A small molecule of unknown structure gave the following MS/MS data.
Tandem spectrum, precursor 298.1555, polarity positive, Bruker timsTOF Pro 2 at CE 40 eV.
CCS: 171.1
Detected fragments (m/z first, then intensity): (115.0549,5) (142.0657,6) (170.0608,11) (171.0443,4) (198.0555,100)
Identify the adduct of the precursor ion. [M+H]+
Which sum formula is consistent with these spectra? C17H19N3O2
Putative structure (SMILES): NC1CCN(C(=O)c2ccccc2Oc2cccnc2)CC1
